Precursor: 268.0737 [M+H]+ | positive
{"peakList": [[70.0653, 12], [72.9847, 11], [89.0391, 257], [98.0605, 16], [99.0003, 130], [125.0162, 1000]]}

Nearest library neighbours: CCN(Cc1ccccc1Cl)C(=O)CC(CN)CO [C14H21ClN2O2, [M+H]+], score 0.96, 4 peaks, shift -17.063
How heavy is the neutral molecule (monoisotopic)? 267.0662
Formulas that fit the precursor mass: C13H14ClNO3 (+0.8 ppm), C7H14F4NO3P (+6.3 ppm), C6H11ClFN7O2 (+6.5 ppm); 27 CHNOPSFCl formulas within 10 ppm
Molecular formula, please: C13H14ClNO3
Can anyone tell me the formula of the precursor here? C13H15ClNO3+
Neutral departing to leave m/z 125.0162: C6H9NO3
Structure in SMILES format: O=C(O)C1CCN(C(=O)Cc2ccccc2Cl)C1
Instrument: Bruker timsTOF Pro 2
CE: 60 eV
Collision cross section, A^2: 155.4
